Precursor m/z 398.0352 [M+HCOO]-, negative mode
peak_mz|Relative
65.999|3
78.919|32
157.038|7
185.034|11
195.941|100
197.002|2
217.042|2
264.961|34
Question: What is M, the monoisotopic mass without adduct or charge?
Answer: 353.0375
Question: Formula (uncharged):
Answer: C14H16BrN3O3
Question: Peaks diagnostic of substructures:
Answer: 78.919 = bromide
Question: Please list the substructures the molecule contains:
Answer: amide, alcohol, benzene ring, piperidine, aryl bromide
Question: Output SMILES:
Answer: NC(=O)CC1(O)CCCN(c2noc3ccc(Br)cc23)C1
Question: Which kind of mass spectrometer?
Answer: Bruker timsTOF Pro 2
Question: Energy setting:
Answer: 60 eV
Question: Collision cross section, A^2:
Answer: 178.1
